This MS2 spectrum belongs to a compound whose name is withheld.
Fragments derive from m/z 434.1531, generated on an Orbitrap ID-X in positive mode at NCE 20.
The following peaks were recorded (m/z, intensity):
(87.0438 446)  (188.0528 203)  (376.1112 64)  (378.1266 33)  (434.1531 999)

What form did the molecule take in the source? [M+H]+
Which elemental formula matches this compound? C24H23N3O3S
Structure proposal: Cc1ccc(-c2csc(Cn3nc(CC4OCCCO4)c4ccccc4c3=O)n2)cc1
Proper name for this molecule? PHT-7.3
